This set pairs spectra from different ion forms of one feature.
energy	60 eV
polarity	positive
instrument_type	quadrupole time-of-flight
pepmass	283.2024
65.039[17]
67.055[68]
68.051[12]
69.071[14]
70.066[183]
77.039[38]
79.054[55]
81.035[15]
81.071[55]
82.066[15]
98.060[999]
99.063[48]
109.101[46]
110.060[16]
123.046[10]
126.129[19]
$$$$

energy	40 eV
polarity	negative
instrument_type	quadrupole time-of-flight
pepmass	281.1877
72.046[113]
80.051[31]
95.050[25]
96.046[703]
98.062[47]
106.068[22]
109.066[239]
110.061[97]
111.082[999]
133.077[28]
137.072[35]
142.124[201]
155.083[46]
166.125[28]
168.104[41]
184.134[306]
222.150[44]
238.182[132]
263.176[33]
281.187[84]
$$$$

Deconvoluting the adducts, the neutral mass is 282.1951 from 283.2024 as [M+H]+; 282.1950 from 281.1877 as [M-H]-.
Q: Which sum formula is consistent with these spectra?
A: C15H26N2O3
Q: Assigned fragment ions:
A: from the [M-H]- precursor, 184.134 C10H18NO2-; 142.124 C8H16NO-; 111.082 C7H11O-; 109.066 C7H9O-; 96.046 C5H6NO-
Q: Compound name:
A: N-[(1-hydroxy-2,2-dimethylcyclopentyl)methyl]-2-(6-oxopiperidin-2-yl)acetamide
Q: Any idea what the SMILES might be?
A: CC1(C)CCCC1(O)CNC(=O)CC1CCCC(=O)N1
